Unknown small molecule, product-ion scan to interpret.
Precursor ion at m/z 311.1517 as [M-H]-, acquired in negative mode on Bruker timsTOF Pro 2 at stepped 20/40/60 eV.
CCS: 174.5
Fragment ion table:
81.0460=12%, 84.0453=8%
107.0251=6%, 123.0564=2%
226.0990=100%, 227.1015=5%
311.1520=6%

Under [M-H]-, neutral M equals 311.1517 + 1.0073 = 312.1590 Da.
Formula: C17H20N4O2, +1.1 ppm, RDBE 10 (one of 31 candidates at 10 ppm).
Fragment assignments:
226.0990 C13H12N3O-, loss of C4H7NO
107.0251 C5H3N2O-, loss of C12H16N2O
84.0453 C4H6NO-, loss of C13H13N3O
81.0460 C4H5N2-, loss of C13H14N2O2
Which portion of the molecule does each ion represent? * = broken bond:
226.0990 *CC(NC(=O)Cc1ccn[nH]1)c1ccccc1
107.0251 *C(=O)Cc1ccn[nH]1
84.0453 *N1CCCC1=O
81.0460 *Cc1ccn[nH]1
We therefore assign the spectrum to O=C(Cc1ccn[nH]1)NC(CN1CCCC1=O)c1ccccc1, a compound of formula C17H20N4O2.
